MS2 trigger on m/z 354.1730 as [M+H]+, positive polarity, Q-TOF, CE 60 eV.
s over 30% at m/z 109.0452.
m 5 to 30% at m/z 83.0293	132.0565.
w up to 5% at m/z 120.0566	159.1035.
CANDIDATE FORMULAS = C10H23N7O7 (-0.5 ppm), C19H20FN5O (+1.5 ppm), C19H28FNS2 (+2.8 ppm), C11H21F2N7O4 (+9.7 ppm); 45 CHNOPSFCl formulas within 10 ppm
FORMULA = C19H20FN5O
FRAGMENTS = 109.0452 C7H6F+
SMILES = O=C(NCc1nnc2ccccn12)C1CCCN1Cc1ccc(F)cc1
